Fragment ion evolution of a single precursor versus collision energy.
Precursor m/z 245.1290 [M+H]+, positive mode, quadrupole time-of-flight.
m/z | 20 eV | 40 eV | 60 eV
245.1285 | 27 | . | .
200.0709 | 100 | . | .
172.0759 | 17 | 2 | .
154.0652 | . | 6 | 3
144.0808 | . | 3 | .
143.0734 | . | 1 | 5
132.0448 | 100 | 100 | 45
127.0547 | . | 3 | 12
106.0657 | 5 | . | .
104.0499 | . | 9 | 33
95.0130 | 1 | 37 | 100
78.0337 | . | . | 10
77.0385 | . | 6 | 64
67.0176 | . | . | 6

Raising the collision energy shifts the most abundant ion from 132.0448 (C8H6NO+) to 95.0130 (C5H3O2+).
formula: C14H16N2O2
name: N-{2-[(dimethylamino)methyl]phenyl}furan-3-carboxamide
smiles: CN(C)Cc1ccccc1NC(=O)c1ccoc1
